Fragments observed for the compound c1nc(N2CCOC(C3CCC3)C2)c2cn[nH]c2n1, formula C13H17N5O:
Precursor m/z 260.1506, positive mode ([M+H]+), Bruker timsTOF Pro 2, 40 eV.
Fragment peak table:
strong (>30%): 232.120 [C11H14N5O+]
medium (5-30%): 260.151 [C13H18N5O+] 162.079 [C7H8N5+] 135.067
weak (<5%): 178.074 [C7H8N5O+] 161.083 [C8H9N4+] 161.046 [C7H5N4O+] 159.067 [C8H7N4+] 151.063 148.065 147.068 [C7H7N4+] 121.051 [C5H5N4+]
Ion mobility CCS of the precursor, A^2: 162.1
